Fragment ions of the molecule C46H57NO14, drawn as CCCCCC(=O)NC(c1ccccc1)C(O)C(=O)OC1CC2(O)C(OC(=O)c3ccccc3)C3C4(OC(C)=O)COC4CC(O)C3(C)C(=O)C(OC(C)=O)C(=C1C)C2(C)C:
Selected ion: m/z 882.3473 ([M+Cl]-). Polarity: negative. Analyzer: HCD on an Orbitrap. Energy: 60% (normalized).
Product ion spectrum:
121.0287 100
271.0232 36
299.0189 89
300.0219 42
314.0423 36
